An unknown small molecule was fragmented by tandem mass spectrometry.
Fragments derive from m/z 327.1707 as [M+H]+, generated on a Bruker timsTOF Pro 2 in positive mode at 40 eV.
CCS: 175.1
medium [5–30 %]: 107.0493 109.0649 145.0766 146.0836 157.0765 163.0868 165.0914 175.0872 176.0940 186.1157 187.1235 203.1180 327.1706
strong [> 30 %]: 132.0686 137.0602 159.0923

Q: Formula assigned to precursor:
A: C19H23N2O3+
Q: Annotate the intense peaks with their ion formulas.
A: 159.0923 C10H11N2+, 137.0602 C8H9O2+, 132.0686 C8H8N2+
Q: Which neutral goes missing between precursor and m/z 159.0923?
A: C9H12O3
Q: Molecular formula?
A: C19H22N2O3
Q: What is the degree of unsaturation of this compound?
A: 10
Q: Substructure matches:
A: alcohol, methoxy, benzene ring, imidazole
Q: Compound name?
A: 2-{1-[3-(3-methoxyphenoxy)propyl]-1H-1,3-benzodiazol-2-yl}ethan-1-ol
Q: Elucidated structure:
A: COc1cccc(OCCCn2c(CCO)nc3ccccc32)c1
